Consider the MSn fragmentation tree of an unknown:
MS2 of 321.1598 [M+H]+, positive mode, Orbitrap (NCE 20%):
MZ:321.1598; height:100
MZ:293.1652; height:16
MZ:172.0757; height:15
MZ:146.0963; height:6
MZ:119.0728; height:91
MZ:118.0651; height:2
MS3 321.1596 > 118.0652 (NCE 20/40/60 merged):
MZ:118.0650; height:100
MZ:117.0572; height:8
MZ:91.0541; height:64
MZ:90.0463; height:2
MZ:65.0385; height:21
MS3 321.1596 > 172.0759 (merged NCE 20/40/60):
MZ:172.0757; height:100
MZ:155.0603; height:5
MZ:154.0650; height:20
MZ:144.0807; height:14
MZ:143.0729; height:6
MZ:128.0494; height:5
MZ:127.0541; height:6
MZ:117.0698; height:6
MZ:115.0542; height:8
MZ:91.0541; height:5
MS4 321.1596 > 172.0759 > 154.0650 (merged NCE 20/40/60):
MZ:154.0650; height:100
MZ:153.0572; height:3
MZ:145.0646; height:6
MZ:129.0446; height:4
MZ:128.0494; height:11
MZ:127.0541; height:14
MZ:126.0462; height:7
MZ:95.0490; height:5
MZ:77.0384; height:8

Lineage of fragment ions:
C20H21N2O2+ -(C12H13NO2)-> C8H8N+
C20H21N2O2+ -(C9H11NO)-> C11H10NO+ -(H2O)-> C11H8N+
{"formula": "C20H20N2O2", "smiles": "CCc1ccccc1N1C(=O)CC(N2CCc3ccccc32)C1=O"}
